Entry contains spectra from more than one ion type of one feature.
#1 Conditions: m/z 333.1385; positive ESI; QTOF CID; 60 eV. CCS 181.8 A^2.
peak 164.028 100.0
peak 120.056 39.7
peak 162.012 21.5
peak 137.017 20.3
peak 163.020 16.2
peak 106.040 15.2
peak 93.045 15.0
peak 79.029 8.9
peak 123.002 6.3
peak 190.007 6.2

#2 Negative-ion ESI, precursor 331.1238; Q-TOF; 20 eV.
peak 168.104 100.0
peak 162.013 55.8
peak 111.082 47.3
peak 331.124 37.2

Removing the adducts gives 332.1312 from 333.1385 as [M+H]+; 332.1311 from 331.1238 as [M-H]-.
Q: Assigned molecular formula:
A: C16H20N4O2S
Q: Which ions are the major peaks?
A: from the [M-H]- precursor, 168.104 C9H14NO2-; 162.013 C7H4N3S-; 111.082 C7H11O-
Q: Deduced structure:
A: CC1(CNC(=O)c2cnc(-c3ncccn3)s2)CCCCC1O
